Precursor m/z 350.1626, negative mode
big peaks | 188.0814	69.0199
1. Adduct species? [M-H]-
2. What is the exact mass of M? 351.1695
3. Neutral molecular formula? C19H21N5O2
4. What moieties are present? amide, methoxy, benzene ring
5. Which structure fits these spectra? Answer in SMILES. COc1ccc(CCNC(=O)C(Cc2ccccc2)n2cnnn2)cc1
6. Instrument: Orbitrap ID-X
7. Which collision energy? 15% (normalized)
